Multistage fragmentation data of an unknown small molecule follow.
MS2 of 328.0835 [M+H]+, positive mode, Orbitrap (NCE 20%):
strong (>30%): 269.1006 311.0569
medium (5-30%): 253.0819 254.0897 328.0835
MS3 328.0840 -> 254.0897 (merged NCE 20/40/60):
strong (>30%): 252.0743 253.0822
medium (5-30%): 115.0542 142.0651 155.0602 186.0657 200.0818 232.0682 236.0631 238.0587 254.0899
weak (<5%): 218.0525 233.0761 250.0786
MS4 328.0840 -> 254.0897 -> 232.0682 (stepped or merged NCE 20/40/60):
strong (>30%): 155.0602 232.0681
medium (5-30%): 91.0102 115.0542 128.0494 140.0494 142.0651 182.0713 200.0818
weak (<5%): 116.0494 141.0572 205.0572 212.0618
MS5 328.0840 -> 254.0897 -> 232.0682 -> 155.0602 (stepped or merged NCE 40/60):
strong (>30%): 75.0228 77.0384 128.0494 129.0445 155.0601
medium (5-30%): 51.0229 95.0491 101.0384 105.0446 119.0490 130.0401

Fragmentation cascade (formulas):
C13H13F3N5S+ -(CH2N2S)-> C12H11F3N3+ -(FH3)-> C12H8F2N3+
What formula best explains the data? C13H12F3N5S. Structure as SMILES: Cc1cccc(-c2cc(C(F)(F)F)nc(NNC(N)=S)n2)c1.
